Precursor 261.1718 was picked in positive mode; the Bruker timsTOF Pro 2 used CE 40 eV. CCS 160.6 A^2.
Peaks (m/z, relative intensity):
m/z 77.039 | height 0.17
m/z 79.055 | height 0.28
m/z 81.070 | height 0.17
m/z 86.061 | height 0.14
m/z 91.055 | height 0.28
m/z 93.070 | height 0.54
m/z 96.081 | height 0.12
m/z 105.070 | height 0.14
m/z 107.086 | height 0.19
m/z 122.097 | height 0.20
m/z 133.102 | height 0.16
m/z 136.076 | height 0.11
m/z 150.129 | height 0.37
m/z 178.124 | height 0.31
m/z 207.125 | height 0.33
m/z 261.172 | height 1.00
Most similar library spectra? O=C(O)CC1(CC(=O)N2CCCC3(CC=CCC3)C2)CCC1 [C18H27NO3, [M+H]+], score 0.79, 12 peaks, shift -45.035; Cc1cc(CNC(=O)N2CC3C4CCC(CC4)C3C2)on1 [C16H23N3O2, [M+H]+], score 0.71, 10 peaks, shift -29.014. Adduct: [M+H]+. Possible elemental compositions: C14H20N4O (+3.1 ppm), C14H28S2 (+4.9 ppm), C9H20F4N4 (+8.1 ppm), C7H17FN10 (+9.1 ppm); 9 CHNOPSFCl formulas within 10 ppm. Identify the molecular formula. C14H20N4O. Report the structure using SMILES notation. Cn1nncc1C(=O)N1CCCC2(CC=CCC2)C1. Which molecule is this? 2-(1-methyl-1H-1,2,3-triazole-5-carbonyl)-2-azaspiro[5.5]undec-8-ene.
